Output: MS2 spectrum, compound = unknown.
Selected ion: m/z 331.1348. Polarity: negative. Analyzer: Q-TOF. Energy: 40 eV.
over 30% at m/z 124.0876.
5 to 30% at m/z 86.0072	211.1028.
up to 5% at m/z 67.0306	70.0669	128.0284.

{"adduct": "[M-H]-", "neutral_mass": "332.1419", "precursor_ion": "C15H19N6OS-", "fragments": "211.1028 C9H15N4S-; 124.0876 C6H10N3-; 70.0669 C4H8N-", "formula": "C15H20N6OS", "rdbe": "9", "groups": "aniline nitrogen, urea, pyridine", "smiles": "n1c(CC)nsc1N1CCCN(C(=O)Nc2cccnc2)CC1"}
